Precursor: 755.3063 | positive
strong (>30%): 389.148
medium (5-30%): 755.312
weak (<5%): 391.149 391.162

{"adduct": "[2M+Na]+", "neutral_mass": "366.1580", "formula": "C21H22N2O4", "fragments": "389.148 C21H22N2NaO4+", "instrument": "Bruker timsTOF Pro 2", "collision_energy": "20 eV", "ccs": "258.2"}
